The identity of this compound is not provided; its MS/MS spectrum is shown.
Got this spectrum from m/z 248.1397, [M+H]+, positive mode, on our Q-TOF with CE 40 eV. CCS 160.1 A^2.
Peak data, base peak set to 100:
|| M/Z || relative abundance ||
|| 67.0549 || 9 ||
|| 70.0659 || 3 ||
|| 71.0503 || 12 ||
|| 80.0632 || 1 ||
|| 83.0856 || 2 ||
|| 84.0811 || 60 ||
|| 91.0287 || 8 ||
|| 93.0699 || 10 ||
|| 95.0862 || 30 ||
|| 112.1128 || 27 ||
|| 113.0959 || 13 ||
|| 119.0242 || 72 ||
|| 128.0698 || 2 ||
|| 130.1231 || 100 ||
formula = C13H17N3O2
smiles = [nH]1cc(C#N)cc1C(=O)N1CCCCC1CCO
name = 5-[2-(2-hydroxyethyl)piperidine-1-carbonyl]-1H-pyrrole-3-carbonitrile
